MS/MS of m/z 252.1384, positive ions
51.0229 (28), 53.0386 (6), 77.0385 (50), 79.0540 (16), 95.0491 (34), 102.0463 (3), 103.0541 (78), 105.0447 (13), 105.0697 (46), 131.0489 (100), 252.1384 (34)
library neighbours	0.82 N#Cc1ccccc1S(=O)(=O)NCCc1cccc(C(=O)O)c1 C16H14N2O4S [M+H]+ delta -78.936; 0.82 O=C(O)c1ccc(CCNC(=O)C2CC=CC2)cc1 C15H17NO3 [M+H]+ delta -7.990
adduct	[M+H]+
candidate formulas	C17H17NO (+0.4 ppm), C9H19ClFN5 (-0.7 ppm), C7H15F2N7O (+2.0 ppm), C9H21N3O3S (+3.0 ppm); 5 CHNOPSFCl formulas within 5 ppm
formula	C17H17NO
precursor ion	C17H18NO+
class	Phenylpropanoids and polyketides > Cinnamic acids and derivatives > Cinnamic acid amides
smiles	c1cccc(C=CC(=O)NCCc2ccccc2)c1
name	N-Phenethylcinnamamide
main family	Asteraceae
instrument	Orbitrap ID-X, MSn scans merged into one pseudo-MS2
collision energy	stepped or merged NCE 20/30/40/60
